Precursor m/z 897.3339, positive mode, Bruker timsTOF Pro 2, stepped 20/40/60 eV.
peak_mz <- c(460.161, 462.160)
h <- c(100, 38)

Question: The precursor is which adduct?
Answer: [2M+Na]+
Question: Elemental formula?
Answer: C21H28ClN3O5
